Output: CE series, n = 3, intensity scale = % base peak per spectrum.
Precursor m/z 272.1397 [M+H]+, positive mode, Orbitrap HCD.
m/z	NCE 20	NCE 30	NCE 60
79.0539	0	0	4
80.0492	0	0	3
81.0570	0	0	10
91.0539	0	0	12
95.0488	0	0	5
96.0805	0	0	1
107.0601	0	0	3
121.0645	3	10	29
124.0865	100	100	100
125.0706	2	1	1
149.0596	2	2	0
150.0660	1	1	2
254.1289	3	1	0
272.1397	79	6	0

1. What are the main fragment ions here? 124.0865 C6H10N3+; 121.0645 C8H9O+; 91.0539 C7H7+
2. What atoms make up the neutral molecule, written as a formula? C15H17N3O2
3. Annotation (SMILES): C(=O)(Cc1cccc(OC)c1)Nc1cc(C)c(C)nn1
